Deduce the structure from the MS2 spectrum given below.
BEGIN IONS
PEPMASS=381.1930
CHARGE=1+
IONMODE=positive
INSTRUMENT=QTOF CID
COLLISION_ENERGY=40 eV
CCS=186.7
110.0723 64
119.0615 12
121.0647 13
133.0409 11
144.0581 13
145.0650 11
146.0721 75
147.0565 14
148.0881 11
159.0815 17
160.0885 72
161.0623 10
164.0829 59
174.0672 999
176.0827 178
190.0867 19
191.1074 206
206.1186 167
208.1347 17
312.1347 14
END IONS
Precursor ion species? [M+H]+
Which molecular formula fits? C21H24N4O3
Molecular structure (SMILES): c1(C(=O)N2CCCC2c2ccc(OC)c(OC)c2)cnc2cc(C)nn2c1C
